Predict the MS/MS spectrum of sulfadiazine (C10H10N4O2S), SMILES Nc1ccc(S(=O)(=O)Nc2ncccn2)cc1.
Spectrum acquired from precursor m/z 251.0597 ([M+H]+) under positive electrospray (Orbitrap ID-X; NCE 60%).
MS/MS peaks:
65.0384 : 0.56 | 67.0289 : 0.03 | 68.0493 : 0.02 | 80.0493 : 0.11 | 92.0493 : 1.00 | 93.0571 : 0.03
94.0649 : 0.04 | 96.0554 : 0.36 | 108.0442 : 0.85 | 110.0599 : 0.32 | 185.0824 : 0.03
